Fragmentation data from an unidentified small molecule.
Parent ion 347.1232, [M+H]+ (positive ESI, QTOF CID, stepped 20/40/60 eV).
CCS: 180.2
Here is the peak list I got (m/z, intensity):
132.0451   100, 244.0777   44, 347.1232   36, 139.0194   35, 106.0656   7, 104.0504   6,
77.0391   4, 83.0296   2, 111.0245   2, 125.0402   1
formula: C18H19FN2O2S
smiles: O=C(Nc1ccccc1CN1CCSCC1)c1ccc(O)cc1F
